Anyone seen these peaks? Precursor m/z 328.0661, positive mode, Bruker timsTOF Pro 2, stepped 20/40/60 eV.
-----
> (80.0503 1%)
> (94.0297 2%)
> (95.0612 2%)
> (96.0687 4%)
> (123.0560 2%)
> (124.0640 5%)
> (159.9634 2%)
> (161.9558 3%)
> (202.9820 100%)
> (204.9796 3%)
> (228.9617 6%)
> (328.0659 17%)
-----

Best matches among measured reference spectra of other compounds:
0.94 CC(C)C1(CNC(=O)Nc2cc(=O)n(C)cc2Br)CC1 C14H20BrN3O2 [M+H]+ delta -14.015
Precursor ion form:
[M+H]+
Formula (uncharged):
C13H18BrN3O2
What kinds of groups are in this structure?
urea, pyridine, aryl bromide
Translate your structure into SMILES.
CC(NC(=O)Nc1cc(=O)n(C)cc1Br)C1CCC1
